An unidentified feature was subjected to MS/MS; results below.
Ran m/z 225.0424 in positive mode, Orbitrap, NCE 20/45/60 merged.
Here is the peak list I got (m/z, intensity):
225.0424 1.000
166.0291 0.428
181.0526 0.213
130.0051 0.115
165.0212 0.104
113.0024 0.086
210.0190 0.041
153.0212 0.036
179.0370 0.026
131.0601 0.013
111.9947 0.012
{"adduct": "[M+H]+", "formula": "C10H9ClN2O2", "smiles": "CCc1nc2ccc(Cl)cn2c1C(=O)O"}
